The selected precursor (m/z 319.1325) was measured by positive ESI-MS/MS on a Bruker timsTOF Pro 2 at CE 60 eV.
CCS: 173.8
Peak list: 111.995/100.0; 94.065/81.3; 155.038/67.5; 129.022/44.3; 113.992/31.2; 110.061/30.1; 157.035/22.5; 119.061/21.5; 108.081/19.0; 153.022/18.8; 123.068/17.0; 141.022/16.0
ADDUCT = [M+H]+
FORMULA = C16H19ClN4O
GROUPS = tertiary amine, aniline nitrogen, pyridine, piperazine, aryl chloride
SMILES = Cn1ccc(CN2CCN(c3ccc(Cl)cn3)CC2)cc1=O
